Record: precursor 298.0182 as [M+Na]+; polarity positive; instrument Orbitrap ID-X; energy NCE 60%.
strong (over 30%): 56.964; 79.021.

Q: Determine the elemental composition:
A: C10H13NO4S2
Q: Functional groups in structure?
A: carboxylic acid; sulfonamide; piperidine; thiophene
Q: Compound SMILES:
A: O=C(O)C1CCCN(S(=O)(=O)c2cccs2)C1
